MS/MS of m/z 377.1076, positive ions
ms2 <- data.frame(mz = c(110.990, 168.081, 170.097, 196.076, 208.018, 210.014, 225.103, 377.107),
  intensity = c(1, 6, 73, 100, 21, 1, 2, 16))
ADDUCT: [M+H]+
FORMULA: C20H16N4O2S
FRAGMENTS: 208.018 C8H6N3O2S+, 196.076 C13H10NO+, 170.097 C12H12N+
GROUPS: urea, benzene ring, thiophene
SMILES: O=C(NCc1noc(-c2cccs2)n1)N(c1ccccc1)c1ccccc1
INSTRUMENT: Bruker timsTOF Pro 2
COLLISION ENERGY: 20 eV
CCS: 190.8
